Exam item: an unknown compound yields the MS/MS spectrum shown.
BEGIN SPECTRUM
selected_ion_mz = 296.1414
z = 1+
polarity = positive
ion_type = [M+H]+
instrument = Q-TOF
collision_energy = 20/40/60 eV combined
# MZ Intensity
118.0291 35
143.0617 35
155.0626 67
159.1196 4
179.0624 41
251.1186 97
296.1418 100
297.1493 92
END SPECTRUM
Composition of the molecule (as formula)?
C14H18FN3O3
Proposed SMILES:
COc1ccc(F)c(N2CC3COCCC3(C(N)=O)C2)n1
